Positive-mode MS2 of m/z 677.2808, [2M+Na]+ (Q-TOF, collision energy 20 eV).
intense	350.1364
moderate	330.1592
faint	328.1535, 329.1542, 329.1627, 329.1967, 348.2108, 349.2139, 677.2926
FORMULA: C19H21NO4
